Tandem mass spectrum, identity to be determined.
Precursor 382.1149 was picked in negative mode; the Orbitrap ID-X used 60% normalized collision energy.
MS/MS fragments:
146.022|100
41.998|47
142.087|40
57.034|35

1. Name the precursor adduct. [M+Cl]-
2. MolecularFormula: C15H20F3N3O3
3. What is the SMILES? CC1COCC(CO)(CNC(=O)c2ccnc(C(F)(F)F)c2)N1C
